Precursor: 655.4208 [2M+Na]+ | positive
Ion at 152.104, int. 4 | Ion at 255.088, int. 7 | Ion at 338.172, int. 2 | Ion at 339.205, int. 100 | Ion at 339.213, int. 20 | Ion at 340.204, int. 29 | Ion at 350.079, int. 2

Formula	C19H28N2O2
Rdbe	7
Smiles	Cc1ccccc1C1(CNC(=O)NC2CCOC(C)(C)C2)CC1
Name	1-(2,2-dimethyloxan-4-yl)-3-{[1-(2-methylphenyl)cyclopropyl]methyl}urea
Instrument	Bruker timsTOF Pro 2
Collision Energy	60 eV
Ccs	257.0
